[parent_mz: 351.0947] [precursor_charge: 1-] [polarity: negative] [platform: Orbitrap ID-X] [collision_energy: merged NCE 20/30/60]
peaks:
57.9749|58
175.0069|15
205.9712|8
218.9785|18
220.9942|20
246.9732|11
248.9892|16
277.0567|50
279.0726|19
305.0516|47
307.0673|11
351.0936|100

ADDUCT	[M-H]-
FORMULA	C15H20N4O2S2
SMILES	CCCCN1CNc2c(C(=O)OCC)sc3nc(SC)nc1c23
